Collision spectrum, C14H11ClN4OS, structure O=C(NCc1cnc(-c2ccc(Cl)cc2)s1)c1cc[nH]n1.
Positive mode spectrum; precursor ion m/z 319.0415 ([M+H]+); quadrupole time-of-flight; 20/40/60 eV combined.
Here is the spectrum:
# above 30% of base peak
207.999 [C10H7ClNS+], 319.042 [C14H12ClN4OS+]
# 5-30%
70.996, 95.024 [C4H3N2O+], 138.011, 154.972, 164.027, 195.999 [C9H7ClNS+]
# below 5%
111.001 [C4H3N2S+], 124.051 [C5H6N3O+], 174.038 [C10H8NS+], 225.025 [C10H10ClN2S+], 251.004 [C11H8ClN2OS+]
Ion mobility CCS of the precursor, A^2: 175.8
